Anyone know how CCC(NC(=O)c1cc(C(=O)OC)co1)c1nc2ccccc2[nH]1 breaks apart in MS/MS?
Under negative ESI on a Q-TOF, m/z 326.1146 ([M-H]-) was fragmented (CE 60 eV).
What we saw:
65.003 (6, C4HO-), 117.046 (24, C7H5N2-), 130.053 (6, C8H6N2-), 131.061 (5, C8H7N2-), 141.046 (3, C9H5N2-), 156.068 (11, C7H10NO3-), 157.077 (100, C10H9N2-)
CCS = 185.2
